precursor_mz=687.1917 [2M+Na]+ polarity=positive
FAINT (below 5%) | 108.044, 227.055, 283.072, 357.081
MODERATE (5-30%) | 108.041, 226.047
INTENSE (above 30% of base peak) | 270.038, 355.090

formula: C16H16N2O6
precursor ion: C32H32N4NaO12+
fragments: 355.090 C16H16N2NaO6+; 226.047 C11H9NNaO3+; 108.041 C4H7NNaO+
smiles: CN(CCC(=O)O)C(=O)c1ncoc1-c1ccc2c(c1)OCCO2
instrument: Bruker timsTOF Pro 2
collision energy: 60 eV
ccs: 258.1
